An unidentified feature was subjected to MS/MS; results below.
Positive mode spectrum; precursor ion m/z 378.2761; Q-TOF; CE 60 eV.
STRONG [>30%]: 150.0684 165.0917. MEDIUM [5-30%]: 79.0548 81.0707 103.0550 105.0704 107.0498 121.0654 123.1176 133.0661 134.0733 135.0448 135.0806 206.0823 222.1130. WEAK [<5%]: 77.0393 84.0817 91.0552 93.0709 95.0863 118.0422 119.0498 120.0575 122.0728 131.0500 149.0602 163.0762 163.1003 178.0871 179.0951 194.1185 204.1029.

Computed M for [M+H]+: 378.2761 - 1.0073 = 377.2688
Accurate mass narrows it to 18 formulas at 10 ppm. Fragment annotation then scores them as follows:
C14H35N9OS +0.8 ppm, 68%
C21H35N3O3 +2.6 ppm, 100%
C16H36ClN7O +4.9 ppm, 74%
C18H37ClFN5 -8.8 ppm, 77%
Top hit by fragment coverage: C21H35N3O3 [+2.6 ppm, RDBE 6]
Fragment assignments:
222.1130 C12H16NO3+, loss of C9H20N2
165.0917 C10H13O2+, loss of C11H23N3O
135.0448 C8H7O2+, loss of C13H29N3O
133.0661 C9H9O+, loss of C12H27N3O2
105.0704 C8H9+, loss of C13H27N3O3
103.0550 C8H7+, loss of C13H29N3O3
81.0707 C6H9+, loss of C15H27N3O3
Formula C21H35N3O3 - structure COc1ccc(CCN(C)C(=O)NC2CC(C)(C)NC(C)(C)C2)cc1OC.
